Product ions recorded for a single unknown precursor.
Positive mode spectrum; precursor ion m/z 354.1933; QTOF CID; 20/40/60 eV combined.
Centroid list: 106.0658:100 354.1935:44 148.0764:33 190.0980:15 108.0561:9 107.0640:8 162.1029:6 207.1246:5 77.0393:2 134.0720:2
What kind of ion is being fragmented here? [M+H]+. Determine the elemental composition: C19H23N5O2. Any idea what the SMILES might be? CC(=O)Nc1ccc(CNC(=O)C2CCN(c3cnccn3)CC2)cc1. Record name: N-[(4-acetamidophenyl)methyl]-1-(pyrazin-2-yl)piperidine-4-carboxamide.
